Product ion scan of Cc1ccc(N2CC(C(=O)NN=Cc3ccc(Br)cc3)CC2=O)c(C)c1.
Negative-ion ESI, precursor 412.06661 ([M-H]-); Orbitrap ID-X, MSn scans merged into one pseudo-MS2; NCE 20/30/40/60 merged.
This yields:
s (> 30 %):
41.99820 [CNO-] 78.91838 [Br-] 97.01646 [C4H3NO2-] 98.02427 [C4H4NO2-] 174.09153 [C11H12NO-] 202.08626 [C12H12NO2-] 214.08622 [C13H12NO2-] 278.97555 [C11H8BrN2O2-]
m (5–30 %):
70.02942 [C3H4NO-] 120.08128 [C8H10N-] 156.08106 [C11H10N-] 170.09671 [C12H12N-] 196.97061 [C7H6BrN2-] 222.97516 412.06421 [C20H19BrN3O2-]
w (≤ 5 %):
83.02460 [C3H3N2O-] 144.08118 [C10H10N-] 154.06554 [C11H8N-] 194.94384 198.05508 [C12H8NO2-]
